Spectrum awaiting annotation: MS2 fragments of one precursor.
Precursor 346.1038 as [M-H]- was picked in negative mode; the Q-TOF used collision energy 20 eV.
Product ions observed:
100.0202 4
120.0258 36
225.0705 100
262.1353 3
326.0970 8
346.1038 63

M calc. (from [M-H]-): 346.1038 + 1.0073 = 347.1111 Da
Against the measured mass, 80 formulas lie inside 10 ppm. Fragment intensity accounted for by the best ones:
C14H19F2N3O3S -1.3 ppm, 100%
C17H18FN3O2S +2.0 ppm, 100%
C16H20ClF2NO3 +3.2 ppm, 100%
C12H19ClFN7S +4.5 ppm, 100%
While C17H18FN3O2S and C14H19F2N3O3S explain an equal share of the peaks, the assignment goes to C17H18FN3O2S (+2.0 ppm, RDBE 10).
Proposed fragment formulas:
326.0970 C17H16N3O2S-, loss of hydrogen fluoride (FH)
225.0705 C10H13N2O2S-, loss of C7H4FN
120.0258 C7H3FN-, loss of C10H14N2O2S
Observed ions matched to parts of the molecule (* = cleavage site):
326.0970 *c1ccc(C#N)cc1CNc1ccc(S(=O)(=O)NC(C)C)cc1
225.0705 *CNc1ccc(S(=O)(=O)NC(C)C)cc1
120.0258 *c1cc(C#N)ccc1F
The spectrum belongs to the C17H18FN3O2S compound CC(C)NS(=O)(=O)c1ccc(NCc2cc(C#N)ccc2F)cc1.
